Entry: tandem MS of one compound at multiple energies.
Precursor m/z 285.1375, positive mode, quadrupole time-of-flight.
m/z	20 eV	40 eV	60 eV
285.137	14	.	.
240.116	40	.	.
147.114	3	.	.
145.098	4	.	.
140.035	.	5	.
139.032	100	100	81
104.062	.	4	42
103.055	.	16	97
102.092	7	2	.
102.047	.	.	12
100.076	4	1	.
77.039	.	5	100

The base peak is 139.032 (C8H8Cl+) when the collision energy is low and 77.039 (C6H5+) when it is high.
adduct	[M+H]+
fragments	240.116 C13H19ClNO+; 139.032 C8H8Cl+; 104.062 C8H8+; 103.055 C8H7+; 102.047 C8H6+; 77.039 C6H5+
formula	C14H21ClN2O2
smiles	COCCN(Cc1ccc(C)c(Cl)c1)C(C)C(N)=O
name	2-{[(3-chloro-4-methylphenyl)methyl](2-methoxyethyl)amino}propanamide
